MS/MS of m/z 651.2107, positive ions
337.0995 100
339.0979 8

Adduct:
[2M+Na]+
Empirical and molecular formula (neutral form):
C14H19FN2O3S
Determine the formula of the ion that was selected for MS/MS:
C28H38F2N4NaO6S2+
Instrument:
Bruker timsTOF Pro 2
Energy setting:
40 eV
Collision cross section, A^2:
243.0
